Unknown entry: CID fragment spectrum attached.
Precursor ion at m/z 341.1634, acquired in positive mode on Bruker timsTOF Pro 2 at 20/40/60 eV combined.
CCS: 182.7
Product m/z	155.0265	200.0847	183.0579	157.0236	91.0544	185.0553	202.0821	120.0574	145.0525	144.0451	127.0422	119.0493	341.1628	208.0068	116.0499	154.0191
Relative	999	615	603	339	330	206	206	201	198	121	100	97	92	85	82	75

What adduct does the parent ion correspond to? [M+H]+
Molecular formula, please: C17H25ClN2O3
Identify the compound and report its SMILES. CCOc1ccc(Cl)cc1CCNC(=O)NC1CCC(O)CC1
